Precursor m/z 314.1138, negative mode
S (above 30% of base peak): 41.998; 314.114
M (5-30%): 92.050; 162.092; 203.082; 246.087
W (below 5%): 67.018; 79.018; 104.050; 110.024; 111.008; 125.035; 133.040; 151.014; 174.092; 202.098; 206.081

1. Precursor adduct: [M-H]-
2. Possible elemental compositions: C11H26ClN3OS2 (+1.6 ppm), C16H17N3O4 (-2.6 ppm), C10H22ClN3O6 (+4.3 ppm); 20 CHNOPSFCl formulas within 5 ppm
3. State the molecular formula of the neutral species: C16H17N3O4
4. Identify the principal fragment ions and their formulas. 246.087 C12H12N3O3-; 203.082 C11H11N2O2-; 174.092 C11H12NO-; 162.092 C10H12NO-; 151.014 C6H3N2O3-; 133.040 C7H5N2O-; 92.050 C6H6N-; 41.998 CNO-
5. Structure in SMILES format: C(=O)(NNC(=O)c1ccco1)c1ccc(NC(=O)CCC)cc1
6. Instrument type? Orbitrap ID-X
7. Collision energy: NCE 20/45/60 merged
